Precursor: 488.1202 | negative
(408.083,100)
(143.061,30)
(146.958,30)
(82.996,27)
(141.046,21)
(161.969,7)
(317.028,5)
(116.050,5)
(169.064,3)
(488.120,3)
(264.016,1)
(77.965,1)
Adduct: [M-H]-
Neutral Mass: 489.1293
Candidate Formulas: C30H17F2N3O2 (-2.9 ppm), C12H30F2N5O7PS2 (-3.6 ppm), C25H23N5O2S2 (-3.8 ppm), C14H28N5O10PS (-4.0 ppm); 197 CHNOPSFCl formulas within 5 ppm
Formula: C25H23N5O2S2
Fragments: 317.028 C14H11N3O2S2-, 169.064 C10H7N3-, 161.969 C4H4NO2S2-, 146.958 C4H3O2S2-, 143.061 C9H7N2-, 141.046 C9H5N2-, 116.050 C8H6N-, 82.996 C4H3S-
Class: Organoheterocyclic compounds > Benzodiazepines > 1,4-benzodiazepines
Groups: aniline nitrogen; nitrile; sulfonamide; benzene ring; thiophene; imidazole
Smiles: N#Cc1ccc2c(c1)CN(S(=O)(=O)c1cccs1)C(Cc1ccccc1)CN2Cc1cnc[nH]1
Instrument: Orbitrap ID-X, MSn scans merged into one pseudo-MS2
Collision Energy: NCE 15/20/40/60 merged
